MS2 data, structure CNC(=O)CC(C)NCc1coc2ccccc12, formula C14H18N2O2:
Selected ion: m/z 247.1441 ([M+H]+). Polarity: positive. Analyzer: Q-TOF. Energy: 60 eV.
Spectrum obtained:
LARGE: 131.0494 [C9H7O+]	103.0546 [C8H7+]	77.0390 [C6H5+]
MEDIUM: 102.0467 [C8H6+]
